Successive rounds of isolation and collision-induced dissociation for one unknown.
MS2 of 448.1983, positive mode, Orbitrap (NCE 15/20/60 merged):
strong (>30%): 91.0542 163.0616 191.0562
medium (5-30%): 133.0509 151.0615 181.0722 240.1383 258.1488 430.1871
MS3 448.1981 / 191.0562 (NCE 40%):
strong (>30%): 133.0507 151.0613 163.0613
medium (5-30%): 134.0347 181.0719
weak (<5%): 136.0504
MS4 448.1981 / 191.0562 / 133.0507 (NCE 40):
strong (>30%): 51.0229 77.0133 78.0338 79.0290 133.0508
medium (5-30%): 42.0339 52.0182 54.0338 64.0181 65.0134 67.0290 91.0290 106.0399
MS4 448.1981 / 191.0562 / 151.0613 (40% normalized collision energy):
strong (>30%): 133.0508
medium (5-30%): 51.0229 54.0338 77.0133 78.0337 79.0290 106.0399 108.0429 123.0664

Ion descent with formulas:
C24H26N5O4+, minus C16H19NO2 gives C8H7N4O2+, minus C2H2O2 gives C6H5N4+
C24H26N5O4+, minus C16H19NO2 gives C8H7N4O2+, minus C2O gives C6H7N4O+
Question: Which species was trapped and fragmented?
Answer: [M+H]+
Question: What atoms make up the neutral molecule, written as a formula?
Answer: C24H25N5O4
Question: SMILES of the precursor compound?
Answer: COc1cccc(C(O)CN(Cc2ccccc2)C(=O)Cn2cnc3c(cnn3C)c2=O)c1
